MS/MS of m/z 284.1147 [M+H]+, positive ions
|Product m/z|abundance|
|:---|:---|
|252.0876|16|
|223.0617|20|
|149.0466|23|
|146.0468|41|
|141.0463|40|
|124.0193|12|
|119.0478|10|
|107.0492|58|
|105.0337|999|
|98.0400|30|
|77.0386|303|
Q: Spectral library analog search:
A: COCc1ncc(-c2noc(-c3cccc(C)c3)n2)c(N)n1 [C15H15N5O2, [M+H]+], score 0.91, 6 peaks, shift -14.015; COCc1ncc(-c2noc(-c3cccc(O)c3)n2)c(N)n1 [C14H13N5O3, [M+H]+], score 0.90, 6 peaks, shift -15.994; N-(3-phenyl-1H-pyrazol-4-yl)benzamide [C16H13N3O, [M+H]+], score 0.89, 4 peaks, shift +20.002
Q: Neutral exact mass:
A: 283.1069
Q: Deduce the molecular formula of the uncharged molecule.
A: C14H13N5O2
Q: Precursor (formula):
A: C14H14N5O2+
Q: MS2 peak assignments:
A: 146.0468 C6H4N5+, 77.0386 C6H5+
Q: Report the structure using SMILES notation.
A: COCc1ncc(-c2noc(-c3ccccc3)n2)c(N)n1
Q: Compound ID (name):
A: 2-(methoxymethyl)-5-(5-phenyl-1,2,4-oxadiazol-3-yl)pyrimidin-4-amine
Q: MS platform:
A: Bruker timsTOF Pro 2
Q: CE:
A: 40 eV
Q: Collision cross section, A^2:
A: 163.0
